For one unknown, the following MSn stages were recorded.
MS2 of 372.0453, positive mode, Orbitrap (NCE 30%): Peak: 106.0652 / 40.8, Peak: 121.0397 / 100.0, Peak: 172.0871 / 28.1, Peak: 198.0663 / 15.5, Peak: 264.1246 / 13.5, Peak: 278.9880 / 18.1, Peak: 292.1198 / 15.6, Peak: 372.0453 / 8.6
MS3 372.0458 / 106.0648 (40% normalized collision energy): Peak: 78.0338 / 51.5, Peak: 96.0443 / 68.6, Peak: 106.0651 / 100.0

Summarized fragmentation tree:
C16H15BrN5O+, minus C9H7BrN4O gives C7H8N+
Fragmented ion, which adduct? [M+H]+
What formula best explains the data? C16H14BrN5O
Deduced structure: c1cccnc1CCNc1cnn(-c2ccccn2)c(=O)c1Br
